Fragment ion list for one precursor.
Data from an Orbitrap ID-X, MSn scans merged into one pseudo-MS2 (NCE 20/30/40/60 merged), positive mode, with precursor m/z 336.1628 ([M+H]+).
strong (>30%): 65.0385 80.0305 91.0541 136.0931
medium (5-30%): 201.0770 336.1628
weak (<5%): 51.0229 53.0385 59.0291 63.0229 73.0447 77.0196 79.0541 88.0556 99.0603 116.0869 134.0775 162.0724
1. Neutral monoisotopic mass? 335.1558
2. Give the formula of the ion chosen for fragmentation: C16H20F2N5O+
3. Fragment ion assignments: 201.0770 C10H9N4O+, 162.0724 C7H10F2NO+, 136.0931 C6H12F2N+, 91.0541 C7H7+, 80.0305 C2H4F2N+, 65.0385 C5H5+, 63.0229 C5H3+, 59.0291 C3H4F+
4. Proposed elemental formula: C16H19F2N5O
5. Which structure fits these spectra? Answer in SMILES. O=C(Nc1cn(Cc2ccccc2)nn1)N1CCCCC1C(F)F
